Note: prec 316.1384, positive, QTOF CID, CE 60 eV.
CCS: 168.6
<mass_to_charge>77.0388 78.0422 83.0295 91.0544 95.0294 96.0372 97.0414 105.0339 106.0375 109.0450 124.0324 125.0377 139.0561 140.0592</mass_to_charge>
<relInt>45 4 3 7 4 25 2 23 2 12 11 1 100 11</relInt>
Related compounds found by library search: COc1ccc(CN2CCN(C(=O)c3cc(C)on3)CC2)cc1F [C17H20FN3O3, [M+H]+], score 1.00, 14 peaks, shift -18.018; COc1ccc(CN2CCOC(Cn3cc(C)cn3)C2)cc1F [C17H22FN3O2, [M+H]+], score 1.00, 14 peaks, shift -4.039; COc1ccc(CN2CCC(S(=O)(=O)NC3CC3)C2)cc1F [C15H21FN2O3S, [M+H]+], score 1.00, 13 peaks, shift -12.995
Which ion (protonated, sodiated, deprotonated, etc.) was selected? [M+H]+
Assigned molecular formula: C15H22FNO3S
Key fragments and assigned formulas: 139.0561 C8H8FO+, 109.0450 C7H6F+, 105.0339 C7H5O+, 96.0372 C6H5F+, 77.0388 C6H5+
Ring/double-bond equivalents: 5
Deduced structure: COc1ccc(CN(C)C2CCCC2S(C)(=O)=O)cc1F
